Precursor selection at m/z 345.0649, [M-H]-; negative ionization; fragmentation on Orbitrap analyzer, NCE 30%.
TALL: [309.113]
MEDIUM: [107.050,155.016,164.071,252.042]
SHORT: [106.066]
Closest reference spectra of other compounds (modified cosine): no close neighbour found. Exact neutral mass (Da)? 346.0720. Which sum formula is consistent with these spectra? C17H15ClN2O4. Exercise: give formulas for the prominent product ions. 164.071 C9H10NO2-, 107.050 C7H7O-, 106.066 C7H8N-. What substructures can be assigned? amide, benzene ring, aryl chloride. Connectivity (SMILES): Cc1ccc(OCC(=O)NN=Cc2cc3c(cc2Cl)OCO3)cc1.
